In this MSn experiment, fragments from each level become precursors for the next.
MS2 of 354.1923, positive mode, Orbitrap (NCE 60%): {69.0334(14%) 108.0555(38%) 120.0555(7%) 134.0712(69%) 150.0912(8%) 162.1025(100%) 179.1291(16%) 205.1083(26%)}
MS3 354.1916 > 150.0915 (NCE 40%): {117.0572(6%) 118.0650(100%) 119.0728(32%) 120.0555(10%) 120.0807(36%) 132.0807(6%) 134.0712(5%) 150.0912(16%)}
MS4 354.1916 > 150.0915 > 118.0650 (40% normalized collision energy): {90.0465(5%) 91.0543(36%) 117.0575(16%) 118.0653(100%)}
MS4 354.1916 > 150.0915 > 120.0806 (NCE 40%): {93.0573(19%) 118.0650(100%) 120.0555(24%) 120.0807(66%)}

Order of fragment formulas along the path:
C19H24N5O2+ -(C10H12N4O)-> C9H12NO+ -(CH4O)-> C8H8N+
C19H24N5O2+ -(C10H12N4O)-> C9H12NO+ -(CH2O)-> C8H10N+
adduct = [M+H]+
formula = C19H23N5O2
smiles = N(C(=O)C1CCOC1c1cccnc1)C1CCCN(c2cccnn2)C1
